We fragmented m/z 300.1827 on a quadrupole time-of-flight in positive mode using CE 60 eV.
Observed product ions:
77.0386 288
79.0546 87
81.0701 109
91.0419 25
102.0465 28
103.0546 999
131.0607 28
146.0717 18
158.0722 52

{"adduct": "[M+H]+", "precursor_ion": "C16H22N5O+", "diagnostic_ions": "77.0386 = phenyl", "formula": "C16H21N5O", "rdbe": "9", "smiles": "NC(=O)C1CCCCC1NCc1ncn(-c2ccccc2)n1"}
